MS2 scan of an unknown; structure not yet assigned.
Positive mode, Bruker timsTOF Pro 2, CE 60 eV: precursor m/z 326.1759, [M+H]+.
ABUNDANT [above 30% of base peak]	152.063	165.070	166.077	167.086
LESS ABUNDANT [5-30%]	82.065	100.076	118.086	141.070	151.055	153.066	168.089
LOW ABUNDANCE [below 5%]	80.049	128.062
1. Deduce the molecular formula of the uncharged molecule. C20H23NO3
2. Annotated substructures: amide, alcohol, benzene ring, pyrrolidine
3. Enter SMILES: O=C(CC(c1ccccc1)c1ccccc1)N1CC(O)CC1CO
